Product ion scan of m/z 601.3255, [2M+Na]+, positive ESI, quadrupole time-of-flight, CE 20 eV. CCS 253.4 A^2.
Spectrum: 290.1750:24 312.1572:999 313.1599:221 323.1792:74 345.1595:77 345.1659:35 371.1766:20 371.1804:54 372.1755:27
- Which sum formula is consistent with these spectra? C17H23NO3
- MS2 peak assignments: 312.1572 C17H23NNaO3+
